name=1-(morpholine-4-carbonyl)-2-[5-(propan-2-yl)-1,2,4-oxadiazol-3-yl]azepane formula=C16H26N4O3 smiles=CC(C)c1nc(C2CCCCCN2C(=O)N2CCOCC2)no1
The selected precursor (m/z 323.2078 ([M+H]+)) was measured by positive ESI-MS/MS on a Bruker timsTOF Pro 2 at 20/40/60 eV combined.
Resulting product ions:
70.0291[15] "C3H4NO+"
79.0543[5] "C6H7+"
81.0701[4] "C6H9+"
82.0650[2] "C5H8N+"
96.0812[4] "C6H10N+"
98.0968[14] "C6H12N+"
106.0656[3] "C7H8N+"
109.0764[5] "C6H9N2+"
114.0554[40] "C5H8NO2+"
123.0921[12] "C7H11N2+"
125.0717[4] "C6H9N2O+"
149.0713[4] "C8H9N2O+"
166.0980[31] "C8H12N3O+"
211.1446[53] "C11H19N2O2+"
236.1400[100] "C12H18N3O2+"
323.2082[6] "C16H27N4O3+"
